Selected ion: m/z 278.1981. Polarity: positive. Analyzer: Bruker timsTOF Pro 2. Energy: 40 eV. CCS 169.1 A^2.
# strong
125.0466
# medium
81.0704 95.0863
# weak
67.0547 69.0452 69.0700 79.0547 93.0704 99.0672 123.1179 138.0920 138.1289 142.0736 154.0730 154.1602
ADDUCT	[M+H]+
FORMULA	C14H23N5O
SMILES	CC(C)C1N(C(=O)Nc2cn(C)nn2)CC12CCCC2
